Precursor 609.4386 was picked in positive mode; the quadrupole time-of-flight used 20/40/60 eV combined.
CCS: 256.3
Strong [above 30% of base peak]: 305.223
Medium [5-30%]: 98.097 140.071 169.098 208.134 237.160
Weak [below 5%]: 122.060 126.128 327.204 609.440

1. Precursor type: [2M+H]+
2. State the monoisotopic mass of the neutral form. 304.2151
3. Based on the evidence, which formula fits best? C18H28N2O2
4. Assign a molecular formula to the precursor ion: C36H57N4O4+
5. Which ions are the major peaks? 305.223 C18H29N2O2+, 237.160 C13H21N2O2+, 208.134 C12H18NO2+, 140.071 C7H10NO2+, 98.097 C6H12N+
6. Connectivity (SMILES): C=CCN(C(=O)C1CC(=O)N(C2CCCC2)C1)C1CCCC1
